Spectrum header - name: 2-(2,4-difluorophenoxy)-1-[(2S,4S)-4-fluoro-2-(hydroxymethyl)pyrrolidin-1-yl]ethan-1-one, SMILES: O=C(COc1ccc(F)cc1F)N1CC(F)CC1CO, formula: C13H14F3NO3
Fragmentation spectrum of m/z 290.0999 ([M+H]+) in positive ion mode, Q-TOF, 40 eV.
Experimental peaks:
strong (>30%): 143.031 [C7H5F2O+] 130.067 [C6H9FNO+] 102.072 [C5H9FN+] 115.036 [C6H5F2+] 143.075 [C7H10FNO+] 101.064 [C5H8FN+] 113.020 [C6H3F2+] 82.065 [C5H8N+]
medium (5-30%): 95.030 [C6H4F+] 80.050 [C5H6N+] 132.082 [C6H11FNO+] 82.041 [C5H6O+] 115.079 [C6H10FN+] 100.056 [C5H7FN+] 81.057 [C5H7N+] 84.045 [C4H6NO+] 88.056 [C4H7FN+] 68.050 [C4H6N+] 73.053 [C3H7NO+] 120.083 [C5H11FNO+]
Ion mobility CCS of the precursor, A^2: 159.5
